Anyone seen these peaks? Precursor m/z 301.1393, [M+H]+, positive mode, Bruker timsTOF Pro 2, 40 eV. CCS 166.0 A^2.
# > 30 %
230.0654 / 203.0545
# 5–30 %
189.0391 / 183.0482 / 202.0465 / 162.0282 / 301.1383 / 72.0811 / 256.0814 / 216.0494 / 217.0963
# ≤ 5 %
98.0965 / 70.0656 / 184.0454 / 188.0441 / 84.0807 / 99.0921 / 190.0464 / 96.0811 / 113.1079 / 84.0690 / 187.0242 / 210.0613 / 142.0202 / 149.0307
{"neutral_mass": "300.1310", "precursor_ion": "C12H16F3N6+", "fragments": "256.0814 C10H9F3N5+, 230.0654 C8H7F3N5+, 216.0494 C7H5F3N5+, 189.0391 C6H4F3N4+, 98.0965 C6H12N+, 72.0811 C4H10N+", "neutral_losses": "C2H7N (dimethylamine or ethylamine) to 256.0814", "formula": "C12H15F3N6", "rdbe": "7", "groups": "tertiary amine, piperazine, pyrimidine, trifluoromethyl", "smiles": "CCN1CCN(c2cc(C(F)(F)F)nc3ncnn23)CC1"}
